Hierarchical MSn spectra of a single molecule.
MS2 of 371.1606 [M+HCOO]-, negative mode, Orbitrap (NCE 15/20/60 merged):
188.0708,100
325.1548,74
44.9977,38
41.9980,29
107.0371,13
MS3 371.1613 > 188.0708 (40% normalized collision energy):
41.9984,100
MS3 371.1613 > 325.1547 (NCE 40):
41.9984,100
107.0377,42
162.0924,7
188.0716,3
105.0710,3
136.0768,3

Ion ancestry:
C20H23N2O5- -(C9H13NO3)-> C11H10NO2-
C20H23N2O5- -(CH2O2)-> C19H21N2O3-
formula	C19H22N2O3
smiles	c1cc(NC(=O)NCC2(O)Cc3ccccc3C2)ccc1OCC
